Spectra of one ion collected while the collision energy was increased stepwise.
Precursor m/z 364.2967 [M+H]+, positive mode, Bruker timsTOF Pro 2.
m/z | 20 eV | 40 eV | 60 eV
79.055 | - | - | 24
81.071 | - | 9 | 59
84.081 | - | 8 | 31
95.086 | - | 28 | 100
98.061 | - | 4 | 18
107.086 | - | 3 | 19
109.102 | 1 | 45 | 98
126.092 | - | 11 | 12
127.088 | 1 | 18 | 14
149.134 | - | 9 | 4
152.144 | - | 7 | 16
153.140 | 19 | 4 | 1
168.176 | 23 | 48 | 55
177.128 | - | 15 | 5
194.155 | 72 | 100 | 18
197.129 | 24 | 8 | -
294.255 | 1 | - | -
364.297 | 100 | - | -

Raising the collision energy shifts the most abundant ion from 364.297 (C21H38N3O2+) to 95.086 (C7H11+).
{"fragments": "197.129 C10H17N2O2+; 194.155 C12H20NO+; 177.128 C12H17O+; 168.176 C11H22N+; 153.140 C9H17N2+; 152.144 C10H18N+; 127.088 C6H11N2O+; 126.092 C7H12NO+", "formula": "C21H37N3O2", "smiles": "CC(C)C(=O)N1CCC(NC(=O)N2CCCC3(CCCCC3)CC2)CC1"}
